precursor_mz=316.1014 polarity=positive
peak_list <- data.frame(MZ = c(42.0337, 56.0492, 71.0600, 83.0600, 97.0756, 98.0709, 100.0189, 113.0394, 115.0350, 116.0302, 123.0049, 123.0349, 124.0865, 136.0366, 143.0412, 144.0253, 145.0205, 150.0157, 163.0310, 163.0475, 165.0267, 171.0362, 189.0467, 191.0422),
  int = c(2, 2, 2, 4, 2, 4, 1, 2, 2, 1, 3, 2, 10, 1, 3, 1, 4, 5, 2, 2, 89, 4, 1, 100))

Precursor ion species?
[M+H]+
Exact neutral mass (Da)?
315.0943
Which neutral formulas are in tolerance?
C12H12F3N5O2 (-0.6 ppm), C7H13ClF3N9 (+2.1 ppm), C13H16F2N3O2P (-2.2 ppm), C8H19FN5O3PS (+3.5 ppm); 24 CHNOPSFCl formulas within 5 ppm
Anyone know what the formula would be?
C12H12F3N5O2
For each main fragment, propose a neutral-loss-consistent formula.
191.0422 C7H6F3N2O+, 171.0362 C7H5F2N2O+, 165.0267 C5H4F3N2O+, 124.0865 C6H10N3+, 83.0600 C4H7N2+
Which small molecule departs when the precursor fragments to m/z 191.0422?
C5H7N3O
In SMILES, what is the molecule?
CC(C(=O)Nc1cnn(C)c1)n1nc(C(F)(F)F)ccc1=O
Instrument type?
Orbitrap ID-X
Energy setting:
NCE 60
